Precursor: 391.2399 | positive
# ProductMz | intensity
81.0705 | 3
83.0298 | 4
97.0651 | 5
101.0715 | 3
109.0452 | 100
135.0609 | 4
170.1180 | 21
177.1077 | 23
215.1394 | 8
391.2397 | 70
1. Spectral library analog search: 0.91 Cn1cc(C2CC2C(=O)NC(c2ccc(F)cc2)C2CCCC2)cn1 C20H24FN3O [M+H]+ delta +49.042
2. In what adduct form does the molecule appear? [M+H]+
3. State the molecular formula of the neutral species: C22H31FN2O3
4. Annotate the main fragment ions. 215.1394 C10H19N2O3+, 177.1077 C12H14F+, 170.1180 C9H16NO2+, 109.0452 C7H6F+, 97.0651 C6H9O+
5. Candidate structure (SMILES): O=C(CN1CCOC2(CCOCC2)C1)NC(c1ccc(F)cc1)C1CCCC1
6. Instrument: Bruker timsTOF Pro 2
7. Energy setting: 20/40/60 eV combined
8. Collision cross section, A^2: 202.0
